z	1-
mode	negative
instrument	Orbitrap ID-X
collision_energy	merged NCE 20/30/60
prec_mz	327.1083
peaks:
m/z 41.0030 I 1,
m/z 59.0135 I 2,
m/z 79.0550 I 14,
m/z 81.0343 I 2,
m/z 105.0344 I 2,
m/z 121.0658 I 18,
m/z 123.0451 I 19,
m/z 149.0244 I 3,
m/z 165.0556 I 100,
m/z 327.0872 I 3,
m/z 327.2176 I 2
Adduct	[M-H]-
Formula	C15H20O8
Smiles	CC(=O)c1c(C)cc(OC2OC(CO)C(O)C(O)C2O)cc1O
